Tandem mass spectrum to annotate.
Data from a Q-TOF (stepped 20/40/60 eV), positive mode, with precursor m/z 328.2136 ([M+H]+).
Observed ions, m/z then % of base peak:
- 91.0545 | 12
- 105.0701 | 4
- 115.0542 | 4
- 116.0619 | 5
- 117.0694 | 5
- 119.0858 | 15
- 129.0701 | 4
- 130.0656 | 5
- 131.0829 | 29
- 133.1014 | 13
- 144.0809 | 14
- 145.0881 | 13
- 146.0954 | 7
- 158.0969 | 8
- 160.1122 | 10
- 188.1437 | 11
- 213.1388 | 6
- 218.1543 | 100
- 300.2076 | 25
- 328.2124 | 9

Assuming [M+H]+, subtracting the adduct gives 328.2136 - 1.0073 = 327.2063 Da for the neutral.
The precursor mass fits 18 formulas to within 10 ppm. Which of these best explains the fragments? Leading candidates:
C18H25N5O +1.3 ppm, 81%
C15H26FN5O2 -2.2 ppm, 73%
C16H30N3O2P -3.8 ppm, 59%
Assigned: C18H25N5O; ppm error +1.3; rings + double bonds 9.
Fragment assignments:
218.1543 C14H20NO+, loss of C4H6N4
145.0881 C10H11N+, loss of C8H15N4O
144.0809 C10H10N+, loss of C8H16N4O
133.1014 C10H13+, loss of C8H13N5O
119.0858 C9H11+, loss of C9H15N5O
Substructure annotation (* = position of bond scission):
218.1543 *CN1CC(c2cc(C)ccc2C)OCC1C
133.1014 *CC(*)c1cc(C)ccc1C
119.0858 *C(*)c1cc(C)ccc1C
The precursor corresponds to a C18H25N5O species with structure Cc1ccc(C)c(C2CN(Cc3nnnn3C3CC3)C(C)CO2)c1.
